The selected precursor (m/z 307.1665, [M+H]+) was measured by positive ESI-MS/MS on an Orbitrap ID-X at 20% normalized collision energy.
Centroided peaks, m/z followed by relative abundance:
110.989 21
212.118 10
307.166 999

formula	C17H18N6
groups	aniline nitrogen; benzene ring; pyrrolidine
smiles	c1ccc(N2CC3CN(c4ccc5nncn5n4)CC3C2)cc1
